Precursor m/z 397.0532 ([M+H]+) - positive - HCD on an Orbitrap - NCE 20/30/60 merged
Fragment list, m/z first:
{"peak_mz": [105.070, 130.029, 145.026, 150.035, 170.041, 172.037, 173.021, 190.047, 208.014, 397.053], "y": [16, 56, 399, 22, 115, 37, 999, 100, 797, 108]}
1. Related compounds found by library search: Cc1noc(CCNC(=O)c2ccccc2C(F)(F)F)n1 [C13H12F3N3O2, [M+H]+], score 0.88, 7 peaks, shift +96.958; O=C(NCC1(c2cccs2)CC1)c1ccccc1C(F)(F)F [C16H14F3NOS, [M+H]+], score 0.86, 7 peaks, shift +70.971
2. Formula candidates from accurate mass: C9H13F4N4O7P (+0.3 ppm), C16H11ClF6N2O (-1.2 ppm), C11H17ClF3N2O6P (-1.4 ppm), C11H9ClN10O5 (+3.4 ppm); 118 CHNOPSFCl formulas within 5 ppm
3. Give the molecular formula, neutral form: C16H11ClF6N2O
4. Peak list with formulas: 208.014 C8H6ClF3N+, 190.047 C8H7F3NO+, 173.021 C8H4F3O+, 170.041 C8H6F2NO+, 145.026 C7H4F3+, 130.029 C8H4NO+
5. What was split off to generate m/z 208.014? C8H6F3NO
6. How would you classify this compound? Benzenoids > Benzene and substituted derivatives > Trifluoromethylbenzenes
7. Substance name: Fluopyram
8. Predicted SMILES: c1cccc(C(F)(F)F)c1C(=O)NCCc1ncc(C(F)(F)F)cc1Cl
